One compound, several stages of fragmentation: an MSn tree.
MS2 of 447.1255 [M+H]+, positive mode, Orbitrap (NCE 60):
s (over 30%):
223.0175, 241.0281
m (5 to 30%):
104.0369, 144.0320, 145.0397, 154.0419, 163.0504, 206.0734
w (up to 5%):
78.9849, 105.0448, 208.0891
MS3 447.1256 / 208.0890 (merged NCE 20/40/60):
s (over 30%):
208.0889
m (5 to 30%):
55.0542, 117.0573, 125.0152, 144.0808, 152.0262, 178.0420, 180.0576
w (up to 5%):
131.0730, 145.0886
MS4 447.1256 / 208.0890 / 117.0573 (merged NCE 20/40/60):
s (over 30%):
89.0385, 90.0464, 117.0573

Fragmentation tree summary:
C21H24ClN4O3S+, minus C9H9N3O3S gives C12H15ClN+, minus C4H8Cl gives C8H7N+
Proposed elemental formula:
C21H23ClN4O3S
Resolved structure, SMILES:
Cc1ccc(Cl)cc1N1CCC(CNC(=O)c2nc(S(C)(=O)=O)n3ccccc23)C1
